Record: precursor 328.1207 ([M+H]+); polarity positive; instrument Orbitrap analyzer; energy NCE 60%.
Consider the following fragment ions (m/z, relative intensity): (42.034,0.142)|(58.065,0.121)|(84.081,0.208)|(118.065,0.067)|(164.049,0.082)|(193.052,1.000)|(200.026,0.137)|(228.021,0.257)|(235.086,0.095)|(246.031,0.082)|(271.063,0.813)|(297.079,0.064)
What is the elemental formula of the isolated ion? C18H19ClN3O+
Assign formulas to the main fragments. 271.063 C15H12ClN2O+, 228.021 C13H7ClNO+, 193.052 C10H10ClN2+
Determine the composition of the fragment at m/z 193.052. C10H10ClN2+
Determine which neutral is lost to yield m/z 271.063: C3H7N
Neutral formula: C18H18ClN3O
Molecular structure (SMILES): CN1CCN(C2=Nc3ccccc3Oc3ccc(Cl)cc32)CC1
What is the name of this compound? loxapine
